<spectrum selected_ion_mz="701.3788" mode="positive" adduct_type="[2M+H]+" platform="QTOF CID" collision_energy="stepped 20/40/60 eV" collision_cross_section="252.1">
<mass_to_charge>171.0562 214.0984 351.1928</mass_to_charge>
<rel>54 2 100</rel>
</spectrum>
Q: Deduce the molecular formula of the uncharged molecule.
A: C19H22N6O
Q: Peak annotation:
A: 351.1928 C19H23N6O+; 171.0562 C10H7N2O+
Q: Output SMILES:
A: CC(C)c1nnc2n1CCN(C(=O)c1ccccc1-n1cccn1)C2C
